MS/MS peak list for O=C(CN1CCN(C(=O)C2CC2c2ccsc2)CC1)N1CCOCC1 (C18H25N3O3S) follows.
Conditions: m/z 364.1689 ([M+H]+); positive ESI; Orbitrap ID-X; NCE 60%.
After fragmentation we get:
44.0493,3 <C2H6N+>
44.9792,8
56.0492,7 <C3H6N+>
70.0648,9 <C4H8N+>
79.0538,8
84.0678,2 <C4H8N2+>
97.0756,2 <C5H9N2+>
99.0912,67 <C5H11N2+>
107.0487,9 <C7H7O+>
123.0259,64 <C7H7S+>
133.0103,10 <C8H5S+>
151.0208,100 <C8H7OS+>
161.0164,7
194.0631,2 <C10H12NOS+>
